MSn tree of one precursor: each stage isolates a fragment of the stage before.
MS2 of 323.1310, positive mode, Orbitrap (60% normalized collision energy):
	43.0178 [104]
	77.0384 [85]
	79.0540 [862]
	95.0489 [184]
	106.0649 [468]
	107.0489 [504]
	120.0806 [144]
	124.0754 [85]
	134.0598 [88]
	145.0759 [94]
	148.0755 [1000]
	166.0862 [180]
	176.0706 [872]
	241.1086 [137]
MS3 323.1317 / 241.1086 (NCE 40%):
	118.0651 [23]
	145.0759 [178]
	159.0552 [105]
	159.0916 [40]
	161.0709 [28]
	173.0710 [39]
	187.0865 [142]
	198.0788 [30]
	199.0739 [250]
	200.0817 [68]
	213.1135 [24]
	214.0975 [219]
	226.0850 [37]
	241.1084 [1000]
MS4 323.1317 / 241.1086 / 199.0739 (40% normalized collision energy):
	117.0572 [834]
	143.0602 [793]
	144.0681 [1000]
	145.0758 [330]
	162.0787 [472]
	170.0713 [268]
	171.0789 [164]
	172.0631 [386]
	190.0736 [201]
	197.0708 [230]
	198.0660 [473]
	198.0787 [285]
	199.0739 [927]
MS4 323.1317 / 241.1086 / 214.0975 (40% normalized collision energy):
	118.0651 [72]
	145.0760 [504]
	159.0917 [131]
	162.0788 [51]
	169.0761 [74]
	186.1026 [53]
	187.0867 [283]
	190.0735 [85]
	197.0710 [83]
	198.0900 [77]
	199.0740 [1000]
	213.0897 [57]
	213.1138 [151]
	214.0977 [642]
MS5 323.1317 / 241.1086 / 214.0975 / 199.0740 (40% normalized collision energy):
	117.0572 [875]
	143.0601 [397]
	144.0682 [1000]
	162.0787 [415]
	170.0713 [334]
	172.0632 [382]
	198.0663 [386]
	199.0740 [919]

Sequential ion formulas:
C15H17F2N4O2+, minus C2H4F2O gives C13H13N4O+, minus C2H4N gives C11H9N3O+
C15H17F2N4O2+, minus C2H4F2O gives C13H13N4O+, minus CHN gives C12H12N3O+, minus CH3 gives C11H9N3O+
Adduct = [M+H]+
Formula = C15H16F2N4O2
Smiles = CC(=O)Nc1cc(C(=O)Nc2cnn(C)c2C(F)F)ccc1C
Name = N-[5-(difluoromethyl)-1-methyl-1H-pyrazol-4-yl]-3-acetamido-4-methylbenzamide
